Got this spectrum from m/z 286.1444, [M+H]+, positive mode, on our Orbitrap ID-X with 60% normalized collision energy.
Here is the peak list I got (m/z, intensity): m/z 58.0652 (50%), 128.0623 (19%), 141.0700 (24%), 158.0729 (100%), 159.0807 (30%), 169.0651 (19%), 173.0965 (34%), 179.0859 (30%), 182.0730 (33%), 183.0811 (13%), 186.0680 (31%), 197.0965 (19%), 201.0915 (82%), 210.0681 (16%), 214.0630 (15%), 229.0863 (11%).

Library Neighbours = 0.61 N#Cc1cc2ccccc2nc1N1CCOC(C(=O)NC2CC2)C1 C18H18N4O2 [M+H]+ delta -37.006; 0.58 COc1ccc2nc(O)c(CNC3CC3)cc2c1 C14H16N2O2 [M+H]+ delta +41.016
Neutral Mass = 285.1365
Formula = C17H19NO3
Class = Amaryllidaceae alkaloids / Galanthamine-type amaryllidaceae alkaloids
Np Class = Alkaloids > Tyrosine alkaloids > Amarylidaceae alkaloids
Groups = ketone; methoxy; tertiary amine; benzene ring
Smiles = c1(OC)ccc2c3c1OC1CC(=O)C=CC31CCN(C)C2
Name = Galanthaminone
Main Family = Amaryllidaceae
